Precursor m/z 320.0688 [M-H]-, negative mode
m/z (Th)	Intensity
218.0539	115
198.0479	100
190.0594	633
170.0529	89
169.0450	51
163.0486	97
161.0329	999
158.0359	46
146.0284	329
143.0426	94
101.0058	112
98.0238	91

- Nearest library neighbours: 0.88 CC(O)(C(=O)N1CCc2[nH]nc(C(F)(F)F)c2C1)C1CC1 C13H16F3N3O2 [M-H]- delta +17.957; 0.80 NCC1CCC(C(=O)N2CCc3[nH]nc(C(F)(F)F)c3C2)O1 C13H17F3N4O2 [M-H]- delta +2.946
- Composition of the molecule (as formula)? C12H14F3N3O2S
- Top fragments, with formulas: 190.0594 C7H7F3N3-; 161.0329 C6H4F3N2-; 146.0284 C5H8NO2S-
- Structural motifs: amide, alcohol, thioether, pyrazole, trifluoromethyl
- Which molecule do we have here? 3-[3-(trifluoromethyl)-1H,4H,5H,6H,7H-pyrazolo[4,3-c]pyridine-5-carbonyl]thiolan-3-ol
- Identify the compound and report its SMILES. C1Cc2[nH]nc(C(F)(F)F)c2CN1C(=O)C1(O)CCSC1
- Which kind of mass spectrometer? Bruker timsTOF Pro 2
- Energy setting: 40 eV
- CCS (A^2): 174.6
